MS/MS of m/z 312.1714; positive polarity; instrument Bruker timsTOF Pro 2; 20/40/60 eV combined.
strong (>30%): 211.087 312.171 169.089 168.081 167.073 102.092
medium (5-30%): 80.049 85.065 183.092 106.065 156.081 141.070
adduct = [M+H]+
neutral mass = 311.1634
formula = C18H21N3O2
smiles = O=C(NCC1CCCO1)NC(c1ccccc1)c1ccncc1
